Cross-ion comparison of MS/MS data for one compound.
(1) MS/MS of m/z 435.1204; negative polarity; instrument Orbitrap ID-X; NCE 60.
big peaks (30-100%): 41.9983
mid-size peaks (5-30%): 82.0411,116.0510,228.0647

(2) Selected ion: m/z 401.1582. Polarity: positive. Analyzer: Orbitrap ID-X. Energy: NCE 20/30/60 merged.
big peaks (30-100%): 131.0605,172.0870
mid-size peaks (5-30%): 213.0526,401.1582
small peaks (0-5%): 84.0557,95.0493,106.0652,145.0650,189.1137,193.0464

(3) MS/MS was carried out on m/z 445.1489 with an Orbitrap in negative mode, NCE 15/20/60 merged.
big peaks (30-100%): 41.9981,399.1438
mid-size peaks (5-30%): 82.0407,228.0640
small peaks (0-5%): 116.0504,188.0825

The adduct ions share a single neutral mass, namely 400.1510 from 435.1204 as [M+Cl]-; 400.1509 from 401.1582 as [M+H]+; 400.1507 from 445.1489 as [M+HCOO]-.
What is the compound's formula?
C21H19F3N4O
Peak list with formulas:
from the [M+HCOO]- precursor, 399.1438 C21H18F3N4O-, 228.0640 C11H9F3NO-, 82.0407 C3H4N3-, 41.9981 CNO-
Which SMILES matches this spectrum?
Cc1nc(C(NC(=O)C2CC2c2ccc(C(F)(F)F)cc2)c2ccccc2)n[nH]1
